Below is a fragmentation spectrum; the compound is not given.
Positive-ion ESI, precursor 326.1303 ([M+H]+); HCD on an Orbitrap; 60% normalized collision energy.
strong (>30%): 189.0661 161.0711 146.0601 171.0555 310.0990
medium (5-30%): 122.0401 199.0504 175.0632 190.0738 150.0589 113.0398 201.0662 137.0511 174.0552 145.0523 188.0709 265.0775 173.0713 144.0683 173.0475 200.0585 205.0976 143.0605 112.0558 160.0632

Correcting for [M+H]+, the parent compound comes out at 326.1303 - 1.0073 = 325.1230 Da.
Formula: C18H16FN3O2, +1.1 ppm, RDBE 12 (one of 24 candidates at 5 ppm).
Can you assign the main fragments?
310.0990 C17H13FN3O2+, loss of CH4
265.0775 C16H10FN2O+, loss of C2H7NO
201.0662 C11H9N2O2+, loss of C7H8FN
200.0585 C11H8N2O2+, loss of C7H9FN
199.0504 C11H7N2O2+, loss of C7H10FN
173.0713 C10H9N2O+, loss of C8H8FNO
171.0555 C10H7N2O+, loss of C8H10FNO
112.0558 C6H7FN+, loss of C12H10N2O2
Substructure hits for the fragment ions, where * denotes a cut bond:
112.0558 *Nc1cccc(F)c1
Is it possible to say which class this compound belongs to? Phenol ethers / Anisoles
The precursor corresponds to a C18H16FN3O2 species with structure COc1cc2c(cc1OC)-c1[nH]nc(Nc3cccc(F)c3)c1C2.
Alternative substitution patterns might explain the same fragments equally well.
